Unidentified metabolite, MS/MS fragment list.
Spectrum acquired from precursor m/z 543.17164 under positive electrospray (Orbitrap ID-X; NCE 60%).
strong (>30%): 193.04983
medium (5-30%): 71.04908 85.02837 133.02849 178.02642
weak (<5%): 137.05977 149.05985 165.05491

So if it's [M+H]+, the molecule itself is 543.17164 - 1.0073 = 542.1644 Da.
With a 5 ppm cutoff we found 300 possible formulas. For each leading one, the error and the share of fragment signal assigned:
C25H34O9S2 -0.1 ppm, 100%
C35H27O4P -0.6 ppm, 100%
C21H31FO15 -0.6 ppm, 100%
C24H30O14 +1.5 ppm, 100%
Parsimony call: C24H30O14 (+1.5 ppm, RDBE 10) beats C25H34O9S2, which covers the fragments equally but needs more heteroatom kinds.
Fragment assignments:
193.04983 C10H9O4+, loss of C14H22O10
178.02642 C9H6O4+, loss of C15H25O10
165.05491 C9H9O3+, loss of C15H22O11
137.05977 C8H9O2+, loss of C16H22O12
133.02849 C8H5O2+, loss of C16H26O12
85.02837 C4H5O2+, loss of C20H26O12
71.04908 C4H7O+, loss of C20H24O13
Compound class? Phenylpropanoids and polyketides > Coumarins and derivatives > Coumarin glycosides
We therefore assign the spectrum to COc1cc2ccc(=O)oc2cc1OC1OC(COC2OC(C)C(O)C(O)C2O)C(O)C(OC(C)=O)C1O, a compound of formula C24H30O14.
